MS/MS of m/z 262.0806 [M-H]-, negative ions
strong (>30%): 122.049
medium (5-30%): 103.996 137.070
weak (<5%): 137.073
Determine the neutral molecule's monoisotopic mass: 263.0882
Suggest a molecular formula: C10H12F3N3O2
2D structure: COc1ncc(C)cc1NC(=O)NCC(F)(F)F
Instrument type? Bruker timsTOF Pro 2
Collision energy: 40 eV
Collision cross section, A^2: 157.4
